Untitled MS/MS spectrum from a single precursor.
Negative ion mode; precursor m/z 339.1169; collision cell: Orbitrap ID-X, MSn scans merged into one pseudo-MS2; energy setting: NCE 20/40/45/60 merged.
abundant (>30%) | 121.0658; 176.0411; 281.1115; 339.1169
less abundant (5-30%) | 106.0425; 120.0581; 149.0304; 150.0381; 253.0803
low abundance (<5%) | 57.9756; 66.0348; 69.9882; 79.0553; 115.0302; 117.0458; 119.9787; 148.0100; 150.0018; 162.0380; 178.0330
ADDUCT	[M-H]-
FORMULA	C19H20N2O2S
SMILES	Cc1cc(C)cc(OCC(=O)Nc2sc3c(c2C#N)CCCC3)c1
NAME	N-(3-cyano-4,5,6,7-tetrahydro-1-benzothiophen-2-yl)-2-(3,5-dimethylphenoxy)acetamide
